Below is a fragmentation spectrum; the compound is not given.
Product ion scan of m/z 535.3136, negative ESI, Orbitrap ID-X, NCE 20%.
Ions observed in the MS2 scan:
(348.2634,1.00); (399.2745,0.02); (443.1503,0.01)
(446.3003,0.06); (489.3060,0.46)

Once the [M+HCOO]- adduct is accounted for, M = 535.3136 - 44.9982 = 490.3154 Da.
Within 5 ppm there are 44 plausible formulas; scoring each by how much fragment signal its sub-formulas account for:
C26H42N4O5 -0.3 ppm, 99%
C22H38F4N8 -0.3 ppm, 99%
C32H40F2N2 -1.1 ppm, 99%
Fragment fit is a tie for C26H42N4O5 and C22H38F4N8. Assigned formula C26H42N4O5 (-0.3 ppm, RDBE 8).
Product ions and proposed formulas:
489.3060 C26H41N4O5-, loss of formic acid from the adduct (CH2O2)
446.3003 C25H40N3O4-, loss of C2H3NO3
Compound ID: Sapacitabine; molecular formula C26H42N4O5; SMILES CCCCCCCCCCCCCCCC(=O)Nc1ccn(C2OC(CO)C(O)C2C#N)c(=O)n1
